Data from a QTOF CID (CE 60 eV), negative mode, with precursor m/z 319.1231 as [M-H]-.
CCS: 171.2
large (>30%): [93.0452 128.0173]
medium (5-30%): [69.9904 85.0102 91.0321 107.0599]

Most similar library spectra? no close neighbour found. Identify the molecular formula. C15H20N4O2S. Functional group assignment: amide, pyridine, thiazole. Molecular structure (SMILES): Cc1sc(=O)n(CCC(=O)NCCNc2ccccn2)c1C.
